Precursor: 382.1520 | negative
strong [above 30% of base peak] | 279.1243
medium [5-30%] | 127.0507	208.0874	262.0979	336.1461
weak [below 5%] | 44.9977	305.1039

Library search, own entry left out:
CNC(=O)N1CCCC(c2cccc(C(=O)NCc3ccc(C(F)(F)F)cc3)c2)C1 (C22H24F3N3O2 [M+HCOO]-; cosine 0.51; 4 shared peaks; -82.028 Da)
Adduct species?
[M+HCOO]-
Which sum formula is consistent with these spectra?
C18H19N5O2
What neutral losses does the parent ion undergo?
CH2O2 (formic acid from the adduct) to 336.1461
Which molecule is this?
N-[4-(1H-indazol-1-yl)phenyl]-3-[(methylcarbamoyl)amino]propanamide
Candidate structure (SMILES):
CNC(=O)NCCC(=O)Nc1ccc(-n2ncc3ccccc32)cc1
Instrument:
Orbitrap ID-X
Energy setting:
20% (normalized)
